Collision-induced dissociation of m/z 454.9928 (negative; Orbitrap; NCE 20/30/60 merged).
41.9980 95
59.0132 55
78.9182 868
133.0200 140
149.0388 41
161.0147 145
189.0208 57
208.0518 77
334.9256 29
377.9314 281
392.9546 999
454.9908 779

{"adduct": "[M-H]-", "formula": "C17H15BrClFN4O3", "name": "Selumetinib", "smiles": "Cn1cnc2c(F)c(Nc3ccc(Br)cc3Cl)c(C(=O)NOCCO)cc21"}
